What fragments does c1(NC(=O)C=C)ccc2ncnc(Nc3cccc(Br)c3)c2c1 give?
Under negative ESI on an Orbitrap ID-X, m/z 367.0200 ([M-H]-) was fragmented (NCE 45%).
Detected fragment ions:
BIG PEAKS (over 30%) | 78.919 [Br-]
MID-SIZE PEAKS (5 to 30%) | 233.083 [C14H9N4-]; 312.001; 313.008 [C14H10BrN4-]; 367.018 [C17H12BrN4O-]
SMALL PEAKS (up to 5%) | 211.062 [C11H7N4O-]; 287.093 [C17H11N4O-]; 338.987 [C15H8BrN4O-]; 365.003
